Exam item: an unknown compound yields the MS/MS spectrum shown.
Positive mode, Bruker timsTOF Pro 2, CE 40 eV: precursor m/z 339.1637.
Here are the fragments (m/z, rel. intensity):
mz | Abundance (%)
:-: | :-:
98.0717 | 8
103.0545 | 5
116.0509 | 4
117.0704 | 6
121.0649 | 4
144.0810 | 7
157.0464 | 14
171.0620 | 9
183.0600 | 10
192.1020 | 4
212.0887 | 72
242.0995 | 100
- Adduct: [M+H]+
- State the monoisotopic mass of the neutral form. 338.1554
- Precursor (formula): C16H21F2N4O2+
- What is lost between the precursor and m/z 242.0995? C4H7N3
- Write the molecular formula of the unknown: C16H20F2N4O2
- Ring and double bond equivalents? 8
- Which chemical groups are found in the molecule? tertiary amine, benzene ring, morpholine
- Proposed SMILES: Cc1nnc(CN2CCOC(c3cccc(OC(F)F)c3)C2)n1C
